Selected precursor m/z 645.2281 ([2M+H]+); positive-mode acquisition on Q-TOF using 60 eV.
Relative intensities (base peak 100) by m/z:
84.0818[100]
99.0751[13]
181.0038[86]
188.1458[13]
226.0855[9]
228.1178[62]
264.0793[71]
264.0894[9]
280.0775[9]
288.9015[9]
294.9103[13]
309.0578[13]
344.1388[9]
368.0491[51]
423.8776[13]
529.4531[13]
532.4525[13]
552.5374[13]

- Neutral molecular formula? C14H18N4O3S
- Determine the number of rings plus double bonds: 8
- Which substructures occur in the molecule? amide, sulfonamide, pyridine, piperidine
- Report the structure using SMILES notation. CNC(=O)C1CCCCN1S(=O)(=O)c1c[nH]c2ncccc12
